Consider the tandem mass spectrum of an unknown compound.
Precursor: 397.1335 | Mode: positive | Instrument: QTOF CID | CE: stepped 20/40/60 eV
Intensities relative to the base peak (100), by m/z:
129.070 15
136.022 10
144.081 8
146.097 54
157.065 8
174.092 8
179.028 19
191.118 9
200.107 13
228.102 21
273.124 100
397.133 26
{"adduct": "[M+H]+", "formula": "C20H20N4O3S", "smiles": "NC(=O)C1(c2ccccc2)CCN(C(=O)CCc2nc(-c3cccs3)no2)C1"}
